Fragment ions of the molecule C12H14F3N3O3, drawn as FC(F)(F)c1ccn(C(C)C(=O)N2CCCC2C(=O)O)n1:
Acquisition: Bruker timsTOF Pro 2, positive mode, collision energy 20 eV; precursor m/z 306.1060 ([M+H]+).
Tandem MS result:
#M/Z;rel. int.;Annotation
70.066;8;C4H8N+
142.087;2;C7H12NO2+
163.048;18;C6H6F3N2+
260.101;100;C11H13F3N3O+
306.106;4;C12H15F3N3O3+
CCS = 162.5
